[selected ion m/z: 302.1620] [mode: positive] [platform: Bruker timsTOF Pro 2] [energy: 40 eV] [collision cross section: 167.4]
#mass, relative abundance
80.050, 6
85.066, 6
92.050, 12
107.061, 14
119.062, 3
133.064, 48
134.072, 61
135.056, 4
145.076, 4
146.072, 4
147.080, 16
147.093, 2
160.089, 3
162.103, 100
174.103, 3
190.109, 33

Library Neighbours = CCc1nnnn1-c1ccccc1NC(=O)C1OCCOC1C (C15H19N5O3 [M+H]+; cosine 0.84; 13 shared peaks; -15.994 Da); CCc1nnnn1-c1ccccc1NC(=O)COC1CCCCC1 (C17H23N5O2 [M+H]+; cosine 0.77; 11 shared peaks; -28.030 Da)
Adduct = [M+H]+
Candidate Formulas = C15H19N5O2 (+2.8 ppm), C12H23ClF3N3 (+4.9 ppm), C14H23NO6 (+7.3 ppm); 21 CHNOPSFCl formulas within 10 ppm
Formula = C15H19N5O2
Fragments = 190.109 C9H12N5+; 92.050 C6H6N+; 80.050 C5H6N+
Groups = amide; benzene ring
Smiles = C1COCC(C(=O)Nc2ccccc2-n2nnnc2CC)C1
Name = N-[2-(5-ethyl-1H-1,2,3,4-tetrazol-1-yl)phenyl]oxane-3-carboxamide
